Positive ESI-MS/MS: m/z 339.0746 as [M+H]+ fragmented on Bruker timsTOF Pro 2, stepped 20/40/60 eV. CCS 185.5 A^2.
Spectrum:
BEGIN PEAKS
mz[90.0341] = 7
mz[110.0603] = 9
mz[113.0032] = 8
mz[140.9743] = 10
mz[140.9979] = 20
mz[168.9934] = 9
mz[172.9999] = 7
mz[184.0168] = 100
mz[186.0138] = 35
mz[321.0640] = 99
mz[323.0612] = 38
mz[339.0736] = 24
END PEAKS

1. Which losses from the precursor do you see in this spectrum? H2O (water) to 321.0640
2. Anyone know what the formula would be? C15H15ClN2O5
3. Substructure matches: carboxylic acid; amide; methoxy; benzene ring; aryl chloride
4. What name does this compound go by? 5-chloro-4-[2-(3,5-dimethyl-1,2-oxazol-4-yl)acetamido]-2-methoxybenzoic acid
5. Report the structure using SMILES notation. COc1cc(NC(=O)Cc2c(C)noc2C)c(Cl)cc1C(=O)O
